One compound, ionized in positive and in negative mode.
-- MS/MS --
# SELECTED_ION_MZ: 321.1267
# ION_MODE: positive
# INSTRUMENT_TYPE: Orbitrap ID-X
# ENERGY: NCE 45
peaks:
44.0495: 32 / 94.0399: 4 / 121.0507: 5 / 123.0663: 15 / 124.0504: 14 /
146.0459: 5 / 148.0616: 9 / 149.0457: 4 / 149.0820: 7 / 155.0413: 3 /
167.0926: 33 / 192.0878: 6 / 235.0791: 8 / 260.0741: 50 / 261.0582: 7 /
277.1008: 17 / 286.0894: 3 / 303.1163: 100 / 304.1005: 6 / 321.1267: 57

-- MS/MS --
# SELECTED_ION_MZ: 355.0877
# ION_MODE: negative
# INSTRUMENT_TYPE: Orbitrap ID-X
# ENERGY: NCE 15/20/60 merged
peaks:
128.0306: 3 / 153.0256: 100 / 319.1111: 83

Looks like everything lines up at 320.1194 from 321.1267 as [M+H]+, 320.1183 from 355.0877 as [M+Cl]- neutral.
1. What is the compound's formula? C14H14F2N6O
2. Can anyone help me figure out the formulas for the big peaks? from the [M+H]+ precursor, 303.1163 C14H13F2N6+; 277.1008 C12H11F2N6+; 260.0741 C12H8F2N5+; 148.0616 C6H6N5+; 44.0495 C2H6N+
3. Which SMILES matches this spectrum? Cn1ncc2c(NCCO)nc(Nc3ccc(F)c(F)c3)nc21
